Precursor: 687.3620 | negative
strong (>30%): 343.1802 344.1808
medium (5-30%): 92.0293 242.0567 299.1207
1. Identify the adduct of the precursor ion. [2M-H]-
2. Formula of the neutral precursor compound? C18H24N4O3
3. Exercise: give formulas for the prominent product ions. 242.0567 C12H8N3O3-
4. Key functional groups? amide, benzene ring, pyrazole
5. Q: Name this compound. N-(1-tert-butyl-1H-pyrazol-3-yl)-3-[(dimethylcarbamoyl)methoxy]benzamide
6. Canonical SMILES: CN(C)C(=O)COc1cccc(C(=O)Nc2ccn(C(C)(C)C)n2)c1
7. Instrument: Bruker timsTOF Pro 2
8. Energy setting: 40 eV
9. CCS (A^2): 254.9
